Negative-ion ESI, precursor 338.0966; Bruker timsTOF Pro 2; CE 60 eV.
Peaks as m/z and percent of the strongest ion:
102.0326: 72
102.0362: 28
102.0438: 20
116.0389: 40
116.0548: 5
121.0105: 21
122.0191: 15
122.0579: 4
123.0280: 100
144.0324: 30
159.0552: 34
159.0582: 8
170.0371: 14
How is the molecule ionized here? [M-H-H2O]-
Composition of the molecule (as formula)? C18H19N3O3S
Structure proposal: CNC(=O)c1ccccc1NC(=O)CNC(=O)c1cc2c(s1)CCC2
